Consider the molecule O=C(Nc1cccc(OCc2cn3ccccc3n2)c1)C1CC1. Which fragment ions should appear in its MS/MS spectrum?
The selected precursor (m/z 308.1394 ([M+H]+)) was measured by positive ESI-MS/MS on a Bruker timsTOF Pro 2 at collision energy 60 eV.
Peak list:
131.061 : 94, 105.045 : 100, 78.035 : 23
Ion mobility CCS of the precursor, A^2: 169.4
